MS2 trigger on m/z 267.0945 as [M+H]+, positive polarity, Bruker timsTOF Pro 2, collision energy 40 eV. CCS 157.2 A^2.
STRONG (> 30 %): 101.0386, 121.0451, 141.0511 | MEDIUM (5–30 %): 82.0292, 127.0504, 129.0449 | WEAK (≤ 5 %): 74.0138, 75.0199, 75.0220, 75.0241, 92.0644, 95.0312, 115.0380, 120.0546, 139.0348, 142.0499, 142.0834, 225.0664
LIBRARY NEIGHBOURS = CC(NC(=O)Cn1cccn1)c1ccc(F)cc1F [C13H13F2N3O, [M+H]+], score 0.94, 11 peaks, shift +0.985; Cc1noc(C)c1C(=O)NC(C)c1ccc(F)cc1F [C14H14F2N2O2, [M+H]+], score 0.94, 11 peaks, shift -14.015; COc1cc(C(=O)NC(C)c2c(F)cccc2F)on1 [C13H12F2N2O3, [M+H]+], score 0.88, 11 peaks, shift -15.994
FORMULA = C13H12F2N2O2
FRAGMENTS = 141.0511 C8H7F2+, 127.0504 C5H7N2O2+, 121.0451 C8H6F+, 101.0386 C8H5+, 82.0292 C4H4NO+, 75.0220 C6H3+, 74.0138 C6H2+
SMILES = C(C)(NC(=O)c1cc(C)no1)c1ccc(F)cc1F
